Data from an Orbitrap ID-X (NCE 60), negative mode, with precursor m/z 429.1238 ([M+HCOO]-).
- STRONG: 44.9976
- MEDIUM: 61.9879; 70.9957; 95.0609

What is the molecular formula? C19H20N4O3S
Equivalents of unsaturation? 12
Functional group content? ester; amide; methoxy; benzene ring; pyrazole; thiazole
Deduced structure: COC(=O)c1ccc(C(=O)NCCc2csc(-n3nc(C)cc3C)n2)cc1
